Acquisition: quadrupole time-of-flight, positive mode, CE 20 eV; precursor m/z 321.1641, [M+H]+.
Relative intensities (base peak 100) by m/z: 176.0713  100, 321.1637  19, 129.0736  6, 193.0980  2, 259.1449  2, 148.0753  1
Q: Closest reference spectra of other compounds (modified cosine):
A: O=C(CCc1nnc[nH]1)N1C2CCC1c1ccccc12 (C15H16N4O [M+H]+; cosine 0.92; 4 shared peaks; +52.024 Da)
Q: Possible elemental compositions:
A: C14H25FN2O3S (-0.5 ppm), C17H24N2O2S (+3.0 ppm), C13H24N2O7 (-4.8 ppm), C14H22F2N2O4 (+6.4 ppm), C10H21FN8OS (+7.9 ppm); 35 CHNOPSFCl formulas within 10 ppm
Q: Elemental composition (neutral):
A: C17H24N2O2S
Q: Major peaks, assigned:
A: 176.0713 C10H10NO2+; 129.0736 C7H13S+
Q: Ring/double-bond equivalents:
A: 7
Q: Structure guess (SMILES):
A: CCSC1CCCC1NC(=O)c1cccc(NC(=O)CC)c1
